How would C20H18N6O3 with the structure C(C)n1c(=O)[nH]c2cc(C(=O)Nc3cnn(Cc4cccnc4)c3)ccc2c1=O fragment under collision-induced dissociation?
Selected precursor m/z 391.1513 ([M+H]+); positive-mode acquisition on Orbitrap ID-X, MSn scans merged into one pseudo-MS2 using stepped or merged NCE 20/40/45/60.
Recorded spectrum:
strong (>30%): 65.0384 92.0492 391.1510
medium (5-30%): 80.0492 93.0570 217.0608 346.0930
weak (<5%): 105.0446 110.0597 145.0156 319.1301
